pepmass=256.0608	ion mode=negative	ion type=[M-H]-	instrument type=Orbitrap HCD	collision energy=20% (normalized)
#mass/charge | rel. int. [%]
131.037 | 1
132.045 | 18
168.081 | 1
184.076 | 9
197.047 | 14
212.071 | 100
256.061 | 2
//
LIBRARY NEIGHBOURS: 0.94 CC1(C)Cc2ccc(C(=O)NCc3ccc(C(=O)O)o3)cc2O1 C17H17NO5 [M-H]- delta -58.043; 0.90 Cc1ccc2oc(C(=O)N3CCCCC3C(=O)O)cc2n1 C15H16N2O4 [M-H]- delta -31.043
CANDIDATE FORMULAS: C9H11F4NO3 (+2.2 ppm), C14H11NO4 (-2.8 ppm), C8H20NO2PS2 (+3.0 ppm), C7H8FN7O3 (+3.2 ppm); 12 CHNOPSFCl formulas within 5 ppm
FORMULA: C14H11NO4
FRAGMENTS: 212.071 C13H10NO2-, 197.047 C12H7NO2-, 184.076 C12H10NO-, 132.045 C8H6NO-
SMILES: O=C(O)c1occc1CN1C(=O)Cc2ccccc21
